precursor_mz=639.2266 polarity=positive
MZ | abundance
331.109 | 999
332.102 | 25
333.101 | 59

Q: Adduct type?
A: [2M+Na]+
Q: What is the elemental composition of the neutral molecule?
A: C15H20N2O3S
Q: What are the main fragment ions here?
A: 331.109 C15H20N2NaO3S+
Q: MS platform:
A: Bruker timsTOF Pro 2
Q: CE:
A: 20 eV
Q: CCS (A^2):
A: 234.2
